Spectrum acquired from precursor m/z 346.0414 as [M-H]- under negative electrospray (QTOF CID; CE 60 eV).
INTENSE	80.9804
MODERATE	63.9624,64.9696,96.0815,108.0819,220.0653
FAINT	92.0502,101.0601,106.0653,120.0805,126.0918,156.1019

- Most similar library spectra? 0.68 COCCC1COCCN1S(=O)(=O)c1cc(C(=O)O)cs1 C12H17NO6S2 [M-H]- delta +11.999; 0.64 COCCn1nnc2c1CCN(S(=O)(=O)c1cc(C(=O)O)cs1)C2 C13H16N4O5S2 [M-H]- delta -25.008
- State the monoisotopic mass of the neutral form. 347.0497
- Which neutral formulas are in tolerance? C9H13F3N3O6P (-2.1 ppm), C13H17NO6S2 (-3.0 ppm), C10H12F3NO9 (+6.5 ppm), C10H11F5N3O3P (+8.2 ppm), C9H16ClF2N5OS2 (+9.8 ppm); 110 CHNOPSFCl formulas within 10 ppm
- Candidate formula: C13H17NO6S2
- Canonical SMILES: OC(=O)c1csc(S(=O)(=O)N2CCOC3(CCOCC3)C2)c1
